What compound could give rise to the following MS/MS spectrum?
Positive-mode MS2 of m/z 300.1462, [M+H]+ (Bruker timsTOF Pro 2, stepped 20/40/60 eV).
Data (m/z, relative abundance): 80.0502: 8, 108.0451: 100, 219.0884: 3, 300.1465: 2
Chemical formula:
C15H17N5O2
What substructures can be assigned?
amide; pyridine; pyrazole
Propose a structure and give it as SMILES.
O=c1c2c(NC(=O)c3cccn3C)n[nH]c2cc(C)n1CC
